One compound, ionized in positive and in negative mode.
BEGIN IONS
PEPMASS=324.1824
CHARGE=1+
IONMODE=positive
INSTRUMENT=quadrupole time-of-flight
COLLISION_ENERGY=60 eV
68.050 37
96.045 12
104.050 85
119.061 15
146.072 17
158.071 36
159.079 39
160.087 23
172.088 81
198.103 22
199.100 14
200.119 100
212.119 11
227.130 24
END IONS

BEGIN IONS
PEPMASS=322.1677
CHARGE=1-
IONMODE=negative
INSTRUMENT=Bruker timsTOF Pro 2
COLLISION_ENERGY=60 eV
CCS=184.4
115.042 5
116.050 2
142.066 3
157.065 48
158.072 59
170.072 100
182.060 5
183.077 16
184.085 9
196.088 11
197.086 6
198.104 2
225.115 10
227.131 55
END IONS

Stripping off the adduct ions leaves 323.1751 from 324.1824 as [M+H]+; 323.1750 from 322.1677 as [M-H]-.
Q: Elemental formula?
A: C18H21N5O
Q: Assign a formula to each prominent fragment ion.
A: from the [M+H]+ precursor, 227.130 C13H15N4+; 200.119 C12H14N3+; 172.088 C10H10N3+; 158.071 C9H8N3+; 68.050 C4H6N+
Q: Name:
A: 1-[(3-methyl-1,2-oxazol-4-yl)methyl]-3-(5-phenyl-1H-1,2,4-triazol-3-yl)piperidine
Q: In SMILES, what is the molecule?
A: Cc1nocc1CN1CCCC(c2n[nH]c(-c3ccccc3)n2)C1
